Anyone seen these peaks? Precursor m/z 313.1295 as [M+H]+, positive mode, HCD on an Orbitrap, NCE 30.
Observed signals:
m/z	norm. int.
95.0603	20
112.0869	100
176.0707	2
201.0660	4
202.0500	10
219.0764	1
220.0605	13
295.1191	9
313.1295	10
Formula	C16H16N4O3
Smiles	COc1ccc2c(=O)c(C(=O)NCCc3cnc[nH]3)c[nH]c2c1
